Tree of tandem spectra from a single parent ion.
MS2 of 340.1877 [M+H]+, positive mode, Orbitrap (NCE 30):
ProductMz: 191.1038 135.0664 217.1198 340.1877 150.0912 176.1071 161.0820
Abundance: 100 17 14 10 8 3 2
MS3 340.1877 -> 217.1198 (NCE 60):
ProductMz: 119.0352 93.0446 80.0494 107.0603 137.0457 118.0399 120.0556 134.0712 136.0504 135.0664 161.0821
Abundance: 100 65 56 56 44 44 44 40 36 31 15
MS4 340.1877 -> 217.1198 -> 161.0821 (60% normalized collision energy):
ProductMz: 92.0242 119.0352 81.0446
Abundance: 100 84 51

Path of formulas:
C17H22N7O+ -(C7H9NO)-> C10H13N6+ -(C2H4N2)-> C8H9N4+
Candidate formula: C17H21N7O. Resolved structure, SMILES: CCn1nnc2c(N3CCN(c4ccccc4OC)CC3)ncnc21.
